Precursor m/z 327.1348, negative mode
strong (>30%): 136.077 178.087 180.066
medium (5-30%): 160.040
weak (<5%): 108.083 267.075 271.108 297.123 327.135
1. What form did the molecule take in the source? [M-H]-
2. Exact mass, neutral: 328.1423
3. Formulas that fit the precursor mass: C18H20N2O4 (-0.7 ppm), C9H22FN6O4P (-1.0 ppm), C13H21ClN6O2 (+1.9 ppm), C15H27ClF2OS (-5.6 ppm), C16H17FN6O (-8.3 ppm); 51 CHNOPSFCl formulas within 10 ppm
4. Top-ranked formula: C18H20N2O4
5. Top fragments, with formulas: 267.075 C15H11N2O3-, 180.066 C9H10NO3-, 178.087 C10H12NO2-, 160.040 C9H6NO2-, 136.077 C8H10NO-
6. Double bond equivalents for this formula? 10
7. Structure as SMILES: CC(C)n1ccc(C(=O)Nc2ccccc2OC2COC2)cc1=O
8. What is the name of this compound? N-[2-(oxetan-3-yloxy)phenyl]-2-oxo-1-(propan-2-yl)-1,2-dihydropyridine-4-carboxamide
9. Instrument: Bruker timsTOF Pro 2
10. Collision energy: 20 eV
11. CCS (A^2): 183.8
